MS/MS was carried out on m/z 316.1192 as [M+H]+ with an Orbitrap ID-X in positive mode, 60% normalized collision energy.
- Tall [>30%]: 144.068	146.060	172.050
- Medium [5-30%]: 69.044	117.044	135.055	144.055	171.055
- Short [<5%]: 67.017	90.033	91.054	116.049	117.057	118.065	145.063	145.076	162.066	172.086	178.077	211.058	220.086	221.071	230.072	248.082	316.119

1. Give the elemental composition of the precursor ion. C18H14N5O+
2. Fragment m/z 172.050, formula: C9H6N3O+
3. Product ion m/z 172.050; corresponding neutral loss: C9H8N2
4. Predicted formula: C18H13N5O
5. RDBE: 15
6. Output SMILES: O=C(Nc1cccc2ncccc12)c1ccc(-n2cccn2)nc1
